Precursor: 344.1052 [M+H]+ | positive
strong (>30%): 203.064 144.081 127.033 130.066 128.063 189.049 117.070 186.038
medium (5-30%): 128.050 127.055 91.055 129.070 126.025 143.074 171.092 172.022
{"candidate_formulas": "C10H20ClFN5O3P (+0.8 ppm), C10H14FN9O2S (+1.2 ppm), C15H16F3N3OS (+3.8 ppm), C9H19ClFN7O2S (-4.2 ppm), C11H19ClFN3O6 (+9.6 ppm); 80 CHNOPSFCl formulas within 10 ppm", "formula": "C15H16F3N3OS", "fragments": "203.064 C11H11N2S+, 172.022 C10H6NS+", "smiles": "Cc1[nH]c(SCC(=O)NCC(F)(F)F)nc1Cc1ccccc1", "instrument": "Bruker timsTOF Pro 2", "collision_energy": "60 eV", "ccs": "177.8"}
